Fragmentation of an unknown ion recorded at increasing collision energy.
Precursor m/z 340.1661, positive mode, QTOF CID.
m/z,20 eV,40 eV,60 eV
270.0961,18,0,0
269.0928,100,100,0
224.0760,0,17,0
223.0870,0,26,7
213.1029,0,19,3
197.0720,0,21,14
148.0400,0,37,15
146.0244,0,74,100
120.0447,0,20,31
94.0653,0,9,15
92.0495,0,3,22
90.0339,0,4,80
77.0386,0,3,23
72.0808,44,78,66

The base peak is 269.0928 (C15H13N2O3+) when the collision energy is low and 146.0244 (C8H4NO2+) when it is high.
- What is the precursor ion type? [M+H]+
- Assign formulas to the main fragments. 269.0928 C15H13N2O3+, 223.0870 C14H11N2O+, 213.1029 C13H13N2O+, 197.0720 C12H9N2O+, 148.0400 C8H6NO2+, 146.0244 C8H4NO2+, 120.0447 C7H6NO+, 94.0653 C6H8N+
- Molecular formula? C19H21N3O3
- Deduced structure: O=C(Nc1ccccc1C(=O)N1CCCC1)c1noc2c1CCCC2
- What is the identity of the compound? N-[2-(pyrrolidine-1-carbonyl)phenyl]-4,5,6,7-tetrahydro-1,2-benzoxazole-3-carboxamide
